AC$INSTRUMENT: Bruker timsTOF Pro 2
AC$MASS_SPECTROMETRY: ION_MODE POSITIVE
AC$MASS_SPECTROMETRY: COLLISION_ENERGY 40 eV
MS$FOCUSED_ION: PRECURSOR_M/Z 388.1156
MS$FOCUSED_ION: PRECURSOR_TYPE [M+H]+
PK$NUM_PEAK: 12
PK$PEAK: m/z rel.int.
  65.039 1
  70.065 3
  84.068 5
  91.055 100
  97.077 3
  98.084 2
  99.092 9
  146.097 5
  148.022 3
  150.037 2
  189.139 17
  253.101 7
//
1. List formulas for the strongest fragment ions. 253.101 C12H17N2O2S+; 99.092 C5H11N2+; 91.055 C7H7+
2. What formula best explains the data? C19H21N3O2S2
3. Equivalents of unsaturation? 11
4. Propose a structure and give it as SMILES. O=S(=O)(Cc1ccccc1)N1CCN(Cc2nc3ccccc3s2)CC1
5. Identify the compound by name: 2-[(4-phenylmethanesulfonylpiperazin-1-yl)methyl]-1,3-benzothiazole
